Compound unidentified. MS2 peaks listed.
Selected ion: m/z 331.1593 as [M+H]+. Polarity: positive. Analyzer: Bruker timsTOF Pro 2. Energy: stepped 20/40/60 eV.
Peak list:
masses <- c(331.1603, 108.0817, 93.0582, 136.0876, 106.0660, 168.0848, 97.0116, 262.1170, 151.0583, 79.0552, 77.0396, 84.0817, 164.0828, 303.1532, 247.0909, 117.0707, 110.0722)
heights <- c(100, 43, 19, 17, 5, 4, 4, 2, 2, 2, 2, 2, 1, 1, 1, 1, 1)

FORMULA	C17H22N4OS
SMILES	Cn1nnc2c1CC(C(=O)N1CCC(c3ccsc3)CC1)CC2
